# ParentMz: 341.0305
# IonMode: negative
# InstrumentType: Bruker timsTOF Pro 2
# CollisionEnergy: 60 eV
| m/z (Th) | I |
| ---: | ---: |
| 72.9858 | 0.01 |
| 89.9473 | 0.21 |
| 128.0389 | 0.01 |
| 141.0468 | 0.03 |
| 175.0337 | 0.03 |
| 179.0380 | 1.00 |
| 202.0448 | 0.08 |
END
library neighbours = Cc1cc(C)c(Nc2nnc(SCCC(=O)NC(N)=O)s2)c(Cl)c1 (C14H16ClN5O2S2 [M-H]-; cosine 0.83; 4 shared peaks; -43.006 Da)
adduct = [M-H]-
formula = C13H15ClN4OS2
fragments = 202.0448 C10H8N3S-; 141.0468 C8H10Cl-
smiles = Cc1cc(C)c(Nc2nnc(SCCC(N)=O)s2)c(Cl)c1
